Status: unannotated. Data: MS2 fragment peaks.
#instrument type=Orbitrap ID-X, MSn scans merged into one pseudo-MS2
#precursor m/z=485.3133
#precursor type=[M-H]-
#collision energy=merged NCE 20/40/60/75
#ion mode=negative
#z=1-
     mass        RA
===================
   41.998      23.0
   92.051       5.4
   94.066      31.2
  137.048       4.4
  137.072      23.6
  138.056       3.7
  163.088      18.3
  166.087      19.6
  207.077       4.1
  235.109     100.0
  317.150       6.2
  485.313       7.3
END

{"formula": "C27H42N4O4", "smiles": "CCOC(=O)c1c(C)[nH]c(C(=O)N2CCC(CC(=O)N3CCN(C4CCCCC4)CC3)CC2)c1C"}
